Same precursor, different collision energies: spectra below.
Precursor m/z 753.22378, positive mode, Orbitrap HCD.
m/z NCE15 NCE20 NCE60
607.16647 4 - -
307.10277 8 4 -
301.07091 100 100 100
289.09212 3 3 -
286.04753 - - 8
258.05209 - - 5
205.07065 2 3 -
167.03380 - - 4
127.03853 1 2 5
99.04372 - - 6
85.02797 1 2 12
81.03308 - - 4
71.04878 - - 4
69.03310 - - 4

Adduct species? [M+H]+. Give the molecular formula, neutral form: C34H40O19. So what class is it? Phenylpropanoids and polyketides > Flavonoids > Flavonoid glycosides. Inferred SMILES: COc1cc(O)c2c(=O)c(OC3OC(COC(=O)CC(C)(O)CC(=O)O)C(OC4OC(C)C(O)C(O)C4O)C(O)C3O)c(-c3ccc(O)cc3)oc2c1.
